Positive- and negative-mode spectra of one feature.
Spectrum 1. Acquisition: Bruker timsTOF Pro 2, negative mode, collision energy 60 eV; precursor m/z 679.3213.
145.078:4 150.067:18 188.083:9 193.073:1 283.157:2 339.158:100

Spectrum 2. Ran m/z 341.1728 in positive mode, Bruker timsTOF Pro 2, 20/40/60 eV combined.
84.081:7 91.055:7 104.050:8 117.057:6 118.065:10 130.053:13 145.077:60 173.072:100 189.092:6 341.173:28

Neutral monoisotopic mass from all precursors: 340.1643 from 679.3213 as [2M-H]-, 340.1655 from 341.1728 as [M+H]+.
- What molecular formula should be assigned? C17H20N6O2
- Main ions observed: from the [2M-H]- precursor, 339.158 C17H19N6O2-; 188.083 C10H10N3O-; 150.067 C7H8N3O-; 145.078 C9H9N2-
- Suggested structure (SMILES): CN(C)c1cc(C#N)cc(C(=O)N2CCCCC2c2nc(=O)[nH][nH]2)c1
